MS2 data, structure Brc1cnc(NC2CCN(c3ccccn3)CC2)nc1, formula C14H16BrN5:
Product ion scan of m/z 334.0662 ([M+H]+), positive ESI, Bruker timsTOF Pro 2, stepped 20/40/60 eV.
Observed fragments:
**BIG PEAKS, above 30% of base peak** 107.061,161.108,334.067
**MID-SIZE PEAKS, 5-30%** 78.035,133.076
**SMALL PEAKS, below 5%** 146.084
Ion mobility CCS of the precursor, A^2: 175.5
